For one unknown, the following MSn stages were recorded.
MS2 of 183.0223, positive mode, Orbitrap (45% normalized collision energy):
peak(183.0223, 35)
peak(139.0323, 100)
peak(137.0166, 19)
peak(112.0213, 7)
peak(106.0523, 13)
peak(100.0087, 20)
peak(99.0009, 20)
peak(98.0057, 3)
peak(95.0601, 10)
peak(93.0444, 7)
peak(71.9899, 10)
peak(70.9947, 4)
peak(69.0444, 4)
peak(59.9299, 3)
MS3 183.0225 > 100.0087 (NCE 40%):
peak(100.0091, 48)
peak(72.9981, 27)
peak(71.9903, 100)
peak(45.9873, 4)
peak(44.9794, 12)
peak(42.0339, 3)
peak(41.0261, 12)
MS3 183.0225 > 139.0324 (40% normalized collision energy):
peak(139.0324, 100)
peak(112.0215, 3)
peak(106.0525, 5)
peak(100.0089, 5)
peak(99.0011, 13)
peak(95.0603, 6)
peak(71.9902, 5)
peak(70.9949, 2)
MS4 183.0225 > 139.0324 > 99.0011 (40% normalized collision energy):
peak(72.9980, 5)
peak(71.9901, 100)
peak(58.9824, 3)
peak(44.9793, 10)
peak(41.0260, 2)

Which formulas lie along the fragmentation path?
C7H7N2O2S+ -(CO2)-> C6H7N2S+ -(C3H4)-> C3H3N2S+
ADDUCT	[M+H]+
FORMULA	C7H6N2O2S
SMILES	Cc1c(C(=O)O)sc2nccn12
NAME	3-Methylimidazo[2,1-b]thiazole-2-carboxylic acid
